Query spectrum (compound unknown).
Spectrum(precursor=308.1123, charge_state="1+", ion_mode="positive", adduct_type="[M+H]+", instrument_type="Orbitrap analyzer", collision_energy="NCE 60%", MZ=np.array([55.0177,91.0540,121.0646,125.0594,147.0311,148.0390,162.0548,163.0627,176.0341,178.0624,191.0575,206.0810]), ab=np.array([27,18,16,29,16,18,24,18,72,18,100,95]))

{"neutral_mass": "307.1056", "precursor_ion": "C15H18NO6+", "fragments": "206.0810 C11H12NO3+, 191.0575 C10H9NO3+, 125.0594 C7H9O2+", "formula": "C15H17NO6", "rdbe": "8", "groups": "ester; methoxy; benzene ring", "smiles": "CCOC(=O)c1cc(-c2c(OC)cc(OC)cc2OC)no1", "name": "ethyl 3-(2,4,6-trimethoxyphenyl)isoxazole-5-carboxylate"}
